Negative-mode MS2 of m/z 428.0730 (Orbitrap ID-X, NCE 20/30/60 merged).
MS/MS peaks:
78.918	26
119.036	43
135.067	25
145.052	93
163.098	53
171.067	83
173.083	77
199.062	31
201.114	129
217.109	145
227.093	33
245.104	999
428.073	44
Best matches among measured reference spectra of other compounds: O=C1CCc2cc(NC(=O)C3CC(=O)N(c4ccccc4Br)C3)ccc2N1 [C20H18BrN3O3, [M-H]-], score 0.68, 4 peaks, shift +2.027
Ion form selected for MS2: [M-H]-
Write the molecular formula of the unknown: C19H20BrN5O2
State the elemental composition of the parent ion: C19H19BrN5O2-
Main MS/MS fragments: 245.104 C12H13N4O2-, 217.109 C11H13N4O-, 201.114 C11H13N4-
Report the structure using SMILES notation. c1(Br)cccc(N2CC(C(=O)Nc3cncnc3N3CCCC3)CC2=O)c1
What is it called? 1-(3-bromophenyl)-5-oxo-N-[4-(pyrrolidin-1-yl)pyrimidin-5-yl]pyrrolidine-3-carboxamide
